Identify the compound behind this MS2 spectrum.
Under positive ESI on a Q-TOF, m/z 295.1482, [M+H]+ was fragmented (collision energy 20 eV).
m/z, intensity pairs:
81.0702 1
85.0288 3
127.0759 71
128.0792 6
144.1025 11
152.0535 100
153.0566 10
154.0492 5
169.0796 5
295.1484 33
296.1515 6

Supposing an [M+H]+ ion, M works out to 295.1482 - 1.0073 = 294.1409 Da.
Candidate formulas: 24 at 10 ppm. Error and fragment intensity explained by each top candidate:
C15H22N2O2S +2.5 ppm, 88%
C8H19FN8OS +7.7 ppm, 49%
C10H20F2N6S -9.9 ppm, 49%
m/z 144.1025: C7H14NO2+ (C15H22N2O2S); unassigned (C10H20F2N6S).
The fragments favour C15H22N2O2S (+2.5 ppm; RDBE 6).
Diagnostic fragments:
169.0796 C8H13N2S+, loss of C7H10O2
152.0535 C8H10NS+, loss of C7H13NO2
144.1025 C7H14NO2+, loss of C8H9NS
127.0759 C7H11O2+, loss of C8H12N2S
85.0288 C4H5O2+, loss of C11H18N2S
Substructures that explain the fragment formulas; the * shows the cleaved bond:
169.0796 *NC1(c2nccs2)CCCC1
152.0535 *C1(c2nccs2)CCCC1
144.1025 *NC(=O)CCC1CCCO1
127.0759 *C(=O)CCC1CCCO1
This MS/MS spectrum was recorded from C1CCCC1(NC(=O)CCC1CCCO1)c1nccs1, which has the formula C15H22N2O2S.
